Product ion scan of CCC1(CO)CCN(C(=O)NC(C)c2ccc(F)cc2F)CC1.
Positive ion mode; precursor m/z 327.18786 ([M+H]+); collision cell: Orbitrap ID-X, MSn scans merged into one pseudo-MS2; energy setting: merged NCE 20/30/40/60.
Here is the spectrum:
42.03386:8[C2H4N+] 55.05421:25[C4H7+] 56.04947:9[C3H6N+] 67.05419:6[C5H7+] 75.02287:19[C6H3+] 84.08070:11[C5H10N+] 91.05413:5[C7H7+] 119.04910:8[C8H7O+] 121.04472:10[C8H6F+] 126.12763:43[C8H16N+] 129.04466:11 141.05098:27[C8H7F2+] 144.13816:100[C8H18NO+] 170.11757:14[C9H16NO2+] 191.12906:8 327.18608:6
